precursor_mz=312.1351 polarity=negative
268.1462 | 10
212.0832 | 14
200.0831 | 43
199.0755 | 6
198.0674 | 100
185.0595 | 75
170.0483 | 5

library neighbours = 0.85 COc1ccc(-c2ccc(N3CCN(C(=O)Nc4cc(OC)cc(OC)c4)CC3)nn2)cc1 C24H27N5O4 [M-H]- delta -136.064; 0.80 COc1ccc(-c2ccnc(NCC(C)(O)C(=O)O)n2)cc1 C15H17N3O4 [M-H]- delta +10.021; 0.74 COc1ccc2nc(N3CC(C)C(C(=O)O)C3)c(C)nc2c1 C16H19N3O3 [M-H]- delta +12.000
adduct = [M-H]-
neutral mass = 313.1426
candidate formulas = C17H19N3O3 (-0.8 ppm), C12H19F4N3O2 (+3.3 ppm), C12H28ClN3S2 (+3.4 ppm); 18 CHNOPSFCl formulas within 5 ppm
formula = C17H19N3O3
precursor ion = C17H18N3O3-
fragments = 268.1462 C16H18N3O-, 212.0832 C12H10N3O-, 200.0831 C11H10N3O-, 198.0674 C11H8N3O-, 185.0595 C10H7N3O-
smiles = COc1ccc(-c2cc(N3CCCC(C(=O)O)C3)ncn2)cc1
instrument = Orbitrap ID-X
collision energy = NCE 60%
